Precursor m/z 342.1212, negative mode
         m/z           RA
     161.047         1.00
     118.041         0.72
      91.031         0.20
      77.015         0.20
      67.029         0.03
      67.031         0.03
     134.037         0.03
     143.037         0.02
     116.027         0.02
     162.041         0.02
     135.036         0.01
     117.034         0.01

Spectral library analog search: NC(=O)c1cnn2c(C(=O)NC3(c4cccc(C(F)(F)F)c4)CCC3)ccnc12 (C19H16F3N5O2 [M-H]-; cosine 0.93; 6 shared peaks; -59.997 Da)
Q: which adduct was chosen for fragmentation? [M-H]-
Monoisotopic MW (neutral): 343.1281
Candidate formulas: C16H17N5O4 (+1.2 ppm), C14H19F2N5OS (+1.9 ppm), C11H17F4N5O3 (+5.0 ppm), C17H18FN5S (+5.2 ppm), C19H19ClFN3 (+9.7 ppm); 57 CHNOPSFCl formulas within 10 ppm
Assigned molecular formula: C16H17N5O4
SMILES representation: NC(=O)c1cnn2c(C(=O)N3CC4CCCC4(C(=O)O)C3)ccnc12
MS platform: Bruker timsTOF Pro 2
CE: 60 eV
CCS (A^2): 183.3
